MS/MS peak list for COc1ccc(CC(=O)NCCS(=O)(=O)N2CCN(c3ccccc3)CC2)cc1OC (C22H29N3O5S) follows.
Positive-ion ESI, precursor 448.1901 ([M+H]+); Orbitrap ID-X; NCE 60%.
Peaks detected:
44.0494 [30] "C2H6N+"
120.0805 [211] "C8H10N+"
151.0752 [999] "C9H11O2+"
162.1150 [38] "C10H14N2+"
163.1228 [197] "C10H15N2+"
222.1124 [45] "C12H16NO3+"
226.0198 [29]
241.0427 [32]
271.0539 [28]
